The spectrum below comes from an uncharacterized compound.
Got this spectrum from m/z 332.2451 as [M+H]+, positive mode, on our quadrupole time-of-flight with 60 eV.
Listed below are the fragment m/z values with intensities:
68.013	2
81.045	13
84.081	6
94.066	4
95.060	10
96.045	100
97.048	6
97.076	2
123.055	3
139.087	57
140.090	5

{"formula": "C18H29N5O", "smiles": "c1(CN(C)CC2CCCN(CC)C2c2cnn(C)c2)cc(C)on1"}
